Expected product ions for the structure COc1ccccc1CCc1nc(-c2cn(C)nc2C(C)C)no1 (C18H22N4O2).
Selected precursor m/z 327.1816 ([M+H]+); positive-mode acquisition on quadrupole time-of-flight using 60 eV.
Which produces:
# M/Z,Intensity,ion
206.117,61,
166.098,79,
164.070,143,
150.103,490,
149.084,75,C7H9N4+
148.087,105,
134.071,111,
124.052,142,
123.067,79,C5H7N4+
121.065,183,C8H9O+
120.057,63,
108.056,899,
107.049,43,C7H7O+
105.071,91,C8H9+
103.055,71,C8H7+
93.070,59,C7H9+
91.055,1000,C7H7+
79.055,46,C6H7+
77.039,77,C6H5+
CCS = 185.8
